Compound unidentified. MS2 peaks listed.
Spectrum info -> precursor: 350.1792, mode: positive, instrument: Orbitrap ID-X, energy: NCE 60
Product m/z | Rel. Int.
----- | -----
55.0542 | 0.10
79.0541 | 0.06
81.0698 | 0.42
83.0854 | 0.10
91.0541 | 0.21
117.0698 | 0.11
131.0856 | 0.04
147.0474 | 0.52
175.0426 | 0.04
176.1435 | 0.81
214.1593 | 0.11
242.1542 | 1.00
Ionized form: [M+H]+. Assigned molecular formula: C19H27NO3S. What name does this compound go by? 3-[2-(4-benzylpiperidin-1-yl)-2-oxoethyl]-1lambda6-thiane-1,1-dione. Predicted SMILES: O=S1(=O)CCCC(CC(=O)N2CCC(Cc3ccccc3)CC2)C1.
